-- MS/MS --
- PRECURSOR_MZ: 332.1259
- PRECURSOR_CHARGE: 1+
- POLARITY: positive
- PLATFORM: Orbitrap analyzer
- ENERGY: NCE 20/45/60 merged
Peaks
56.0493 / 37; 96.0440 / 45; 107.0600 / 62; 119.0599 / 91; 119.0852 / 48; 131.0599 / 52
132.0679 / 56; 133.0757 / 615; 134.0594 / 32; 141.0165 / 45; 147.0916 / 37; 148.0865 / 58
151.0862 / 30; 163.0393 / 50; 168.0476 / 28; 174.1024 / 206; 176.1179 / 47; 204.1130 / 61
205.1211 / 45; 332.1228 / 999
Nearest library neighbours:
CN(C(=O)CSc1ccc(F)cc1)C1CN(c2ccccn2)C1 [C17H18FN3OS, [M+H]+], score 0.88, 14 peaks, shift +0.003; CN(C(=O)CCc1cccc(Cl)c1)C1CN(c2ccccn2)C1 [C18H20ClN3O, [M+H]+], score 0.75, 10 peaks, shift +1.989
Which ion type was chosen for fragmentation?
[M+H]+
Formula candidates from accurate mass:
C19H16F3NO (+0.7 ppm), C16H18ClN5O (-4.1 ppm), C15H23FNO2PS (+4.6 ppm); 31 CHNOPSFCl formulas within 5 ppm
Deduce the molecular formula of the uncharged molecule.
C16H18ClN5O
What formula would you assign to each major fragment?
204.1130 C11H14N3O+; 174.1024 C10H12N3+; 133.0757 C8H9N2+; 119.0599 C7H7N2+; 107.0600 C6H7N2+
Structure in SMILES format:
Cc1ccc(N2CC(N(C)C(=O)Nc3ccccc3Cl)C2)nn1
